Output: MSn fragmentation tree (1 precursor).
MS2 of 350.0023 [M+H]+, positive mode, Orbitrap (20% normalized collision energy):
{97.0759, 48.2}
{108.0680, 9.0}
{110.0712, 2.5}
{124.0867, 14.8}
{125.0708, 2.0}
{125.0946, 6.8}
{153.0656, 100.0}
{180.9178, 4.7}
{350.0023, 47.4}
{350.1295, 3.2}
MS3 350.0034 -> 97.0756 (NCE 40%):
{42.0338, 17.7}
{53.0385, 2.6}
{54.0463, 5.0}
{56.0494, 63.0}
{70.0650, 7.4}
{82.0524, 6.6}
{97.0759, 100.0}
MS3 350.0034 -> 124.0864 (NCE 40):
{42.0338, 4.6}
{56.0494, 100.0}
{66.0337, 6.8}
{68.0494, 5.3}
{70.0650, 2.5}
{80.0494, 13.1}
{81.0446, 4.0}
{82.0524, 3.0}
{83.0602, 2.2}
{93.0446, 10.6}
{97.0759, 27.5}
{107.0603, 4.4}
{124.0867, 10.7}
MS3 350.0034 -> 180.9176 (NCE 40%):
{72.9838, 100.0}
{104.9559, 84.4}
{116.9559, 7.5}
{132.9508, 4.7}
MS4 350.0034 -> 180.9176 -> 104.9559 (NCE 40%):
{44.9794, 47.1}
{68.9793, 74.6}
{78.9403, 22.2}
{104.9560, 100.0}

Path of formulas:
C11H13ClN3O4S2+ -(C6H4ClNO4S2)-> C5H9N2+
C11H13ClN3O4S2+ -(C5H3ClO4S2)-> C6H10N3+
C11H13ClN3O4S2+ -(C7H11N3O2)-> C4H2ClO2S2+
Which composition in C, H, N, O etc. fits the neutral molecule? C11H12ClN3O4S2. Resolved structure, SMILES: Cc1c(C(NS(=O)(=O)c2ccc(Cl)s2)C(=O)O)cnn1C. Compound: 2-(5-chlorothiophene-2-sulfonamido)-2-(1,5-dimethyl-1H-pyrazol-4-yl)acetic acid.
